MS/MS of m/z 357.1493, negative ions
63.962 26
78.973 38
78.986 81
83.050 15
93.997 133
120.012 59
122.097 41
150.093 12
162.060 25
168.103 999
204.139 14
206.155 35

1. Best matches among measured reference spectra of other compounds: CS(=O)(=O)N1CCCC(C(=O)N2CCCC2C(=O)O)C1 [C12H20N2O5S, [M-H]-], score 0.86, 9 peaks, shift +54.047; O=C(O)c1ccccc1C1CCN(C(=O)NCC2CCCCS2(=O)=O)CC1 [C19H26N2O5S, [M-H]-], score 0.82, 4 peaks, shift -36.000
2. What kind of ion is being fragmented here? [M-H]-
3. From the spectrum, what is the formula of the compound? C16H26N2O5S
4. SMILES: CS(=O)(=O)N1CCCC(C(=O)N2C(C(=O)O)CC3CCCCC32)C1
5. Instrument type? Bruker timsTOF Pro 2
6. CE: 60 eV
7. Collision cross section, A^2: 183.6
